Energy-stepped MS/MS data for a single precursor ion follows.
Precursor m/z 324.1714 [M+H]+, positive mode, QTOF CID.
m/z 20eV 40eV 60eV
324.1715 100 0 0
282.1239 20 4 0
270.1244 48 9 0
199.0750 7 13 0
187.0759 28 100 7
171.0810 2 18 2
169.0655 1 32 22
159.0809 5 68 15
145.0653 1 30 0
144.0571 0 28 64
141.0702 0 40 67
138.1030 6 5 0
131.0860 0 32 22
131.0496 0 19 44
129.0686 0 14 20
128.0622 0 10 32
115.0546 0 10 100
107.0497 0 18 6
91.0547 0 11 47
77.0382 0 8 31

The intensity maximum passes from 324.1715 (C19H22N3O2+) at low energy to 115.0546 (C9H7+) at high energy.
{"fragments": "282.1239 C16H16N3O2+; 270.1244 C15H16N3O2+; 187.0759 C12H11O2+; 171.0810 C12H11O+; 169.0655 C12H9O+; 159.0809 C11H11O+; 145.0653 C10H9O+; 144.0571 C8H6N3+", "formula": "C19H21N3O2", "smiles": "O=C(Nc1cnn(CC2CC2)c1)C1CC12CCOc1ccccc12"}
